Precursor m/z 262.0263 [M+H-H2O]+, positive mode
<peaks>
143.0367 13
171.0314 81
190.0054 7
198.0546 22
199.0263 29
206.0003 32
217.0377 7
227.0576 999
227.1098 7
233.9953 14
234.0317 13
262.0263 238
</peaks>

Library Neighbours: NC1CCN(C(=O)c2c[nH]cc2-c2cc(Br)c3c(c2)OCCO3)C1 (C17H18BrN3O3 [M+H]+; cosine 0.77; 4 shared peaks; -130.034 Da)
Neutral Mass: 279.0298
Candidate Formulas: C13H10ClNO4 (-0.9 ppm), C11H6FN3O5 (+1.6 ppm), C6H16Cl2N3O3P (-3.7 ppm), C8H10ClF4NO3 (+3.8 ppm); 23 CHNOPSFCl formulas within 5 ppm
Formula: C13H10ClNO4
Neutral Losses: Cl (a chlorine radical) to 227.0576
Rdbe: 9
Groups: carboxylic acid; benzene ring; aryl chloride
Smiles: O=C(O)c1c[nH]cc1-c1cc(Cl)c2c(c1)OCCO2
Instrument: Orbitrap ID-X
Collision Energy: NCE 30
